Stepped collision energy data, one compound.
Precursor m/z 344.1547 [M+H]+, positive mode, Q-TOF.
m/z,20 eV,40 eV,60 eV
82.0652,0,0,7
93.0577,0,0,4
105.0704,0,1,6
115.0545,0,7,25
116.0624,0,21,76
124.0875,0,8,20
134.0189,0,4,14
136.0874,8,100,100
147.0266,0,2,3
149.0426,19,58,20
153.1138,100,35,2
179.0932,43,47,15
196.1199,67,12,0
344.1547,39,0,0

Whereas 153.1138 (C7H13N4+) is the most intense fragment under gentle conditions, 136.0874 (C7H10N3+) prevails under harsh ones.
Neutral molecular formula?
C17H21N5OS
Structure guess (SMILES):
c1(CNC(=O)NC2CCSc3ccccc32)nnc2n1CCCC2
